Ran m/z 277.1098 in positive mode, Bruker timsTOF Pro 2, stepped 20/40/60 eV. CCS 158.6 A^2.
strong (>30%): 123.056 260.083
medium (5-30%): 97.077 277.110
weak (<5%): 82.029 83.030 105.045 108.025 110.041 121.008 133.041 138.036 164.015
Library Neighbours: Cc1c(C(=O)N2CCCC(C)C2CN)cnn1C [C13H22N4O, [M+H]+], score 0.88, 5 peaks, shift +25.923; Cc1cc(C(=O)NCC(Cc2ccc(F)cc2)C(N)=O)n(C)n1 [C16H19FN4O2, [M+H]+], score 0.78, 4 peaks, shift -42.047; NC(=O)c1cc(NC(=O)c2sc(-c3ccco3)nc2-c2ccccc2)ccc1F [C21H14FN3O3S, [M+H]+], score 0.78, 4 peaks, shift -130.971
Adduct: [M+H]+
Neutral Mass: 276.1023
Formula: C13H13FN4O2
Groups: amide; benzene ring; pyrazole; aryl fluoride
Smiles: Cc1c(C(=O)Nc2ccc(F)c(C(N)=O)c2)cnn1C
